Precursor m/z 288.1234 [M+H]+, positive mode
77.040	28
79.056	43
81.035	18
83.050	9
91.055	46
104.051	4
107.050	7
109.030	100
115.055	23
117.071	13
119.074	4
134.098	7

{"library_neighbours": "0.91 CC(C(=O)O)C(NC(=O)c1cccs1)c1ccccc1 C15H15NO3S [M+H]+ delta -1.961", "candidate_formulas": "C16H17NO4 (+1.3 ppm), C11H20F3NO2S (-2.0 ppm), C10H23Cl2N3O2 (-2.1 ppm); 31 CHNOPSFCl formulas within 10 ppm", "formula": "C16H17NO4", "precursor_ion": "C16H18NO4+", "fragments": "109.030 C6H5O2+; 91.055 C7H7+; 79.056 C6H7+", "diagnostic_ions": "77.040 = phenyl", "smiles": "CCC(NC(=O)c1coc(C)c1)(C(=O)O)c1ccccc1", "name": "2-[(5-methylfuran-3-yl)formamido]-2-phenylbutanoic acid", "instrument": "Bruker timsTOF Pro 2", "collision_energy": "60 eV", "ccs": "163.8"}
